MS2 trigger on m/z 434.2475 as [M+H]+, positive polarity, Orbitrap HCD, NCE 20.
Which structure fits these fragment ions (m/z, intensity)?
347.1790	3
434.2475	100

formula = C23H35N3O3S
smiles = O=C(NCCCN1CCOCC1)C1CCc2sc(C(=O)N3CCCCCC3)cc2C1
name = 2-(AZEPANE-1-CARBONYL)-N-[3-(MORPHOLIN-4-YL)PROPYL]-4,5,6,7-TETRAHYDRO-1-BENZOTHIOPHENE-5-CARBOXAMIDE
